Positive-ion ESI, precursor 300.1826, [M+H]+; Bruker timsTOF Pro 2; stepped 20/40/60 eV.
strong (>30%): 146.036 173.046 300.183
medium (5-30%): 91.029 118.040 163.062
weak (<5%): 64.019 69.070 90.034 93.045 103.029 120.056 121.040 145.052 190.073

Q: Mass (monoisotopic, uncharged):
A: 299.1746
Q: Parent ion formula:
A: C16H22N5O+
Q: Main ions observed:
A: 173.046 C8H5N4O+, 121.040 C6H5N2O+, 93.045 C5H5N2+, 91.029 C5H3N2+, 69.070 C5H9+
Q: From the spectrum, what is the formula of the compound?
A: C16H21N5O
Q: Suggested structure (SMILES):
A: O=C(NC1CCCCCCC1)c1cccnc1-n1cncn1
